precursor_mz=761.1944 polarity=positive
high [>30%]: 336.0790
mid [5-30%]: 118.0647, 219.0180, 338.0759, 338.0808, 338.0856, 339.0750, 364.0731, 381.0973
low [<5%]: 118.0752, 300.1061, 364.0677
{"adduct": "[2M+H]+", "formula": "C21H17ClN2O3", "rdbe": "14", "smiles": "NC(=O)C1Cc2ccccc2N1C(=O)COc1ccc(Cl)c2ccccc12", "name": "(2S)-1-{2-[(4-chloronaphthalen-1-yl)oxy]acetyl}-2,3-dihydro-1H-indole-2-carboxamide", "instrument": "Bruker timsTOF Pro 2", "collision_energy": "40 eV", "ccs": "253.3"}
